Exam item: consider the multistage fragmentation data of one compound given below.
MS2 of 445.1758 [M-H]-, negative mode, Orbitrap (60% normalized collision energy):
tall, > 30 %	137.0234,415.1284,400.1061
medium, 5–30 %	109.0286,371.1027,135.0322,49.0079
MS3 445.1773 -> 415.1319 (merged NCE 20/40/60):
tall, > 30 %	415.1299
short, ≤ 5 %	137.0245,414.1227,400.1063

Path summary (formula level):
C26H25N2O5- -(C2H6)-> C24H19N2O5-
- Which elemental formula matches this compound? C26H26N2O5
- Can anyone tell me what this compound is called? N-(1-benzoyl-1,2,3,4-tetrahydroquinolin-6-yl)-3,4,5-trimethoxybenzamide
- Report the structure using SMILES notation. COc1cc(C(=O)Nc2ccc3c(c2)CCCN3C(=O)c2ccccc2)cc(OC)c1OC
